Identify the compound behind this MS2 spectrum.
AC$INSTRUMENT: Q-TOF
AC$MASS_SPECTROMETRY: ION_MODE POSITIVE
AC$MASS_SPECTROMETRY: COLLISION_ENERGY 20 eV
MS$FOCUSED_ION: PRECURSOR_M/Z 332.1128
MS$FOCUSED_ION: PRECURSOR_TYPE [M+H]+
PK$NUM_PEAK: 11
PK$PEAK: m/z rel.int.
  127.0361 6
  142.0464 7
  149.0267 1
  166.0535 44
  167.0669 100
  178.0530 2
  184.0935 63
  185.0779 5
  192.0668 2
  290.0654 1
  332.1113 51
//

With [M+H]+ as the ion type, we get M = 332.1128 - 1.0073 = 331.1055.
Elemental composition C15H19F2NO3S (+0.5 ppm, RDBE 6), picked from 59 formulas within 10 ppm.
MS2 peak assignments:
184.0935 C10H12F2N+, loss of C5H8O3S
167.0669 C10H9F2+, loss of C5H11NO3S
166.0535 C5H12NO3S+, loss of C10H8F2
142.0464 C7H6F2N+, loss of C8H14O3S
127.0361 C7H5F2+, loss of C8H15NO3S
Possible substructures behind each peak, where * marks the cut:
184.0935 *NC(c1cc(F)ccc1F)C1CC1
167.0669 *C(c1cc(F)ccc1F)C1CC1
166.0535 *NC(=O)CS(=O)(=O)CCC
142.0464 *NC(*)c1cc(F)ccc1F
Record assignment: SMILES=CCCS(=O)(=O)CC(=O)NC(c1cc(F)ccc1F)C1CC1; formula=C15H19F2NO3S
